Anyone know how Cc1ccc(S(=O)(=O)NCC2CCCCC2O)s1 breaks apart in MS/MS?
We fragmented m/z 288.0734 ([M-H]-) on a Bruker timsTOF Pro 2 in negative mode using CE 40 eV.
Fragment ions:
175.985 = 100
97.012 = 55
77.966 = 30
160.974 = 13
97.066 = 5
126.093 = 5
288.072 = 3
128.108 = 2
